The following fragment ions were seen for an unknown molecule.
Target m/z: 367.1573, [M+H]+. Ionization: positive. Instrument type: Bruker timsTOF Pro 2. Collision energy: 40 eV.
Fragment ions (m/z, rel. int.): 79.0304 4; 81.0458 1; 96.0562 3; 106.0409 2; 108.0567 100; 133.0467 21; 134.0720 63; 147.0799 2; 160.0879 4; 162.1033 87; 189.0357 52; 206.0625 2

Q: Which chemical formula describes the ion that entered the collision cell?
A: C20H20FN4O2+
Q: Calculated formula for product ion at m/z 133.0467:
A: C9H6F+
Q: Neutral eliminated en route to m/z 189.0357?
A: C9H14N4
Q: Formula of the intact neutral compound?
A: C20H19FN4O2
Q: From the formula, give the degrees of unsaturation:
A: 13
Q: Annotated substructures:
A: amide; aniline nitrogen; benzene ring; piperidine; furan; pyrimidine; aryl fluoride
Q: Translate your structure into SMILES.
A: O=C(NC1CCN(c2ncccn2)CC1)c1ccc(-c2ccccc2F)o1
